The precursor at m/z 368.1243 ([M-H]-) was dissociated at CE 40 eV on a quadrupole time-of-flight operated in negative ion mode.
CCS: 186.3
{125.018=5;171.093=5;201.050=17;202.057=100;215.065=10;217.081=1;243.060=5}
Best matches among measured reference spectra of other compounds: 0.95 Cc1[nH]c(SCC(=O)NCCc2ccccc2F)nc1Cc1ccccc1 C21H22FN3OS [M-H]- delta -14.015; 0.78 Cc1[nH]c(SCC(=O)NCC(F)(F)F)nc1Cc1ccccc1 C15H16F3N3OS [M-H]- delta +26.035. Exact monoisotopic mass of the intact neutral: 369.1311. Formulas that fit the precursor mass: C14H28ClN3O2S2 (+1.2 ppm), C20H20FN3OS (+1.3 ppm), C13H28N3O3PS2 (+1.6 ppm), C23H19N3S (+4.4 ppm), C13H25FN3O4PS (+7.7 ppm); 92 CHNOPSFCl formulas within 10 ppm. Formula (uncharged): C20H20FN3OS. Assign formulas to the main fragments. 243.060 C13H11N2OS-; 215.065 C12H11N2S-; 202.057 C11H10N2S-; 171.093 C11H11N2-; 125.018 C5H5N2S-. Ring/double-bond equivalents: 12. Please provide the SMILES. c1(C)[nH]c(SCC(=O)NCc2ccccc2F)nc1Cc1ccccc1.
